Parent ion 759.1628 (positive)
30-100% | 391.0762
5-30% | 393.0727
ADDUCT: [2M+Na]+
FORMULA: C16H20N2O4S2
INSTRUMENT: Bruker timsTOF Pro 2
COLLISION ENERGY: 40 eV
CCS: 263.3
